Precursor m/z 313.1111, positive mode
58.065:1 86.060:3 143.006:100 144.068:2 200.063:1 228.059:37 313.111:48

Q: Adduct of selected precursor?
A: [M+H]+
Q: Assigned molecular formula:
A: C15H18ClFN2O2
Q: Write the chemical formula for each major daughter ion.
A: 228.059 C11H12ClFNO+; 143.006 C7H5ClF+
Q: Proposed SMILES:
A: N(C(=O)C1CN(Cc2c(F)cccc2Cl)CCO1)C1CC1
Q: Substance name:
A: 4-[(2-chloro-6-fluorophenyl)methyl]-N-cyclopropylmorpholine-2-carboxamide
Q: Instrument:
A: Orbitrap ID-X
Q: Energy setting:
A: NCE 20/30/45/60 merged
